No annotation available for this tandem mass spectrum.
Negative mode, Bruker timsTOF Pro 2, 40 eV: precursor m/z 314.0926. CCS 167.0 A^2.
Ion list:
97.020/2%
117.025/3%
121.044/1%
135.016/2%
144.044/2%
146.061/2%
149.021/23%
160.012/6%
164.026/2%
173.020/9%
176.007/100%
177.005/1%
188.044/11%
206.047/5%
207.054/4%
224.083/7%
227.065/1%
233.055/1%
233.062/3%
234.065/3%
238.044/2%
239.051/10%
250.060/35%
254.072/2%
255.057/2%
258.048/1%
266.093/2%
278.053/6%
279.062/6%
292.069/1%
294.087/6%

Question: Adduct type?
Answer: [M-H]-
Question: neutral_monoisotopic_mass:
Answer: 315.0995
Question: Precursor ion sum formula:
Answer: C14H12F4N3O-
Question: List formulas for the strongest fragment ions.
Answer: 294.087 C14H11F3N3O-, 279.062 C13H8F3N3O-, 278.053 C13H7F3N3O-, 250.060 C12H7F3N3-, 224.083 C13H10N3O-, 188.044 C7H5F3N3-, 176.007 C5HF3N3O-, 160.012 C5HF3N3-
Question: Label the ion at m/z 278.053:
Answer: C13H7F3N3O-
Question: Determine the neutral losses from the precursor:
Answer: FH (hydrogen fluoride) to 294.087
Question: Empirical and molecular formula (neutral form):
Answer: C14H13F4N3O
Question: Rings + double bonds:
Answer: 8
Question: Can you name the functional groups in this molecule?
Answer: amide, benzene ring, pyrazole, trifluoromethyl, aryl fluoride
Question: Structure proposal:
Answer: c1ccc(CCC(=O)Nc2cnn(C)c2C(F)(F)F)c(F)c1
